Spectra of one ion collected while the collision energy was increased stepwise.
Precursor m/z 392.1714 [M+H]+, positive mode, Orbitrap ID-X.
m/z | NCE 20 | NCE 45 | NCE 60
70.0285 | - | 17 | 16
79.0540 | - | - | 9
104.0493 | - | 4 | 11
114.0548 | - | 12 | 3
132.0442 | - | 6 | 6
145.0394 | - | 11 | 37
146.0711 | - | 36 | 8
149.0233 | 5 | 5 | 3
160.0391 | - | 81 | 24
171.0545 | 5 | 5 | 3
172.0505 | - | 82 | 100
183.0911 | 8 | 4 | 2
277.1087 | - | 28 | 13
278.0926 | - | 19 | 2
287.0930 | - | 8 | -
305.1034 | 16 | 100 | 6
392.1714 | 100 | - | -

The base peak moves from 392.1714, C21H22N5O3+, at the lowest energy to 172.0505, C9H6N3O+, at the highest.
{"fragments": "305.1034 C17H13N4O2+, 277.1087 C16H13N4O+, 172.0505 C9H6N3O+, 160.0391 C9H6NO2+, 146.0711 C8H8N3+, 145.0394 C8H5N2O+, 114.0548 C5H8NO2+, 104.0493 C7H6N+", "formula": "C21H21N5O3", "smiles": "Cc1c(NC(=O)c2ccc(-n3cnnc3)cc2)cccc1C(=O)N1CCOCC1"}
